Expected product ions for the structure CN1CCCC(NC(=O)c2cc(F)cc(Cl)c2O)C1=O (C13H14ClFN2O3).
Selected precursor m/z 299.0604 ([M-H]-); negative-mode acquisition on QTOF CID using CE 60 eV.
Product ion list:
# s (above 30% of base peak)
109.0098, 89.0041
# m (5-30%)
169.9811, 144.9856
